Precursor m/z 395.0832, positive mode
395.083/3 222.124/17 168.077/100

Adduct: [M+H]+
Formula: C15H19BrN6O2
Fragments: 222.124 C11H16N3O2+; 168.077 C7H10N3O2+
Smiles: Cn1cc(N2CCC(Nc3ncc(Br)cn3)CC2)c(=O)n(C)c1=O
Instrument: Orbitrap ID-X
Collision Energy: NCE 30%
